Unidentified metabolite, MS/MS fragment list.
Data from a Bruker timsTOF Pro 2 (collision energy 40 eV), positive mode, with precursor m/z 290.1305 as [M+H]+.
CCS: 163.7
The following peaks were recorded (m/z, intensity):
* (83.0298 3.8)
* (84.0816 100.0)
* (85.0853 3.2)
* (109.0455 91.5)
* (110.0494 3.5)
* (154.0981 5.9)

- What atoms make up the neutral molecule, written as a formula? C15H16FN3O2
- Molecular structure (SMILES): O=C(Cc1cccc(F)c1)N1CCCCC1c1ncon1
